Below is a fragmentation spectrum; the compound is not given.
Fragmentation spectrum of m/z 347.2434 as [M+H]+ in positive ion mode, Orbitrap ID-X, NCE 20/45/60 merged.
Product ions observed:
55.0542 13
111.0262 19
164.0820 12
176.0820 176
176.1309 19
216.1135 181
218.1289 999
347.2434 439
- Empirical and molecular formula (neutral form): C19H30N4O2
- Predicted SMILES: CCC1(C)CN(C(=O)NCc2cc(C)nc(N3CCCC3)c2)CCO1
